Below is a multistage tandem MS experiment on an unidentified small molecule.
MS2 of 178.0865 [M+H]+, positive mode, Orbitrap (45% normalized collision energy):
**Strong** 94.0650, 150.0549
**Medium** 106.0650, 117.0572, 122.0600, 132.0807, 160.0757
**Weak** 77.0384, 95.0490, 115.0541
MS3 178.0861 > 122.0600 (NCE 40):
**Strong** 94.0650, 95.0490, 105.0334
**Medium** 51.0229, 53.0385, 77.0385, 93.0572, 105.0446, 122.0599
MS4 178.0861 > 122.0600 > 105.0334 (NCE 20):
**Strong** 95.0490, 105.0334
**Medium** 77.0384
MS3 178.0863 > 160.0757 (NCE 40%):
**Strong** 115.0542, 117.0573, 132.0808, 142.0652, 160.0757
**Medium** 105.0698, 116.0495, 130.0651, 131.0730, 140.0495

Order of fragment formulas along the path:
C10H12NO2+ -(C3H4O)-> C7H8NO+ -(H3N)-> C7H5O+
C10H12NO2+ -(H2O)-> C10H10NO+
1. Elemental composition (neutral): C10H11NO2
2. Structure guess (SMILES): C1CCc2c(cccc2C(=O)O)N1
